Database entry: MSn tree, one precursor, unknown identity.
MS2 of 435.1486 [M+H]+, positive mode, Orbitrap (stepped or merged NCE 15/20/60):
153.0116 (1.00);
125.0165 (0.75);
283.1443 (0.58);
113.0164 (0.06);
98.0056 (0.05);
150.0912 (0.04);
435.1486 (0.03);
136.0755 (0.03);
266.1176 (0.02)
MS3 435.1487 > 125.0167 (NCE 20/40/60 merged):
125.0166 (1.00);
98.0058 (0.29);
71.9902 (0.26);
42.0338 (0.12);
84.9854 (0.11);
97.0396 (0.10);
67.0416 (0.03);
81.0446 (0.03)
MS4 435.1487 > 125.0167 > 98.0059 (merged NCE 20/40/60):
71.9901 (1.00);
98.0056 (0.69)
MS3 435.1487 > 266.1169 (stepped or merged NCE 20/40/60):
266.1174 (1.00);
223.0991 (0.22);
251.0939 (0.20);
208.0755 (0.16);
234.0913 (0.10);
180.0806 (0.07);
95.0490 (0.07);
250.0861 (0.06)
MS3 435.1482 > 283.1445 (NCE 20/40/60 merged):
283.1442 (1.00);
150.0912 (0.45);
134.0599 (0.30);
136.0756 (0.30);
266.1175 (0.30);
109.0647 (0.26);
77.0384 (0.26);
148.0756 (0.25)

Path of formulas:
C23H23N4O3S+ -(C18H18N2O3)-> C5H5N2S+ -(CHN)-> C4H4NS+
C23H23N4O3S+ -(C6H7N3OS)-> C17H16NO2+
C23H23N4O3S+ -(C6H4N2OS)-> C17H19N2O2+
formula: C23H22N4O3S
smiles: COc1ccc(C2=NN(C(=O)CSc3ncccn3)C(c3ccc(OC)cc3)C2)cc1
